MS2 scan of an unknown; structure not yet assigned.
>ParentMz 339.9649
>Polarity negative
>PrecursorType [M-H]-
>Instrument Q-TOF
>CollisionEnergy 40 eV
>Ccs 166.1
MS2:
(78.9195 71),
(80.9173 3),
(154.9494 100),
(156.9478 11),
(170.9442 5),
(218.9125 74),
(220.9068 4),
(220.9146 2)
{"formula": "C13H12BrNO3S", "smiles": "Cc1ccc(NS(=O)(=O)c2ccc(Br)cc2)c(O)c1"}
